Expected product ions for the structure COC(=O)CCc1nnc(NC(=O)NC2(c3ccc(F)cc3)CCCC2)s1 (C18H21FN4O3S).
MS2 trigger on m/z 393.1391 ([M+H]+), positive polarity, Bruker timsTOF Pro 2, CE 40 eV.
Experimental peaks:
BIG PEAKS: 156.0232
MID-SIZE PEAKS: 114.0124, 128.0281, 158.0191, 182.0021, 188.0490
SMALL PEAKS: 109.0452, 163.0924, 199.0289
Ion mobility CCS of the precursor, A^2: 193.7
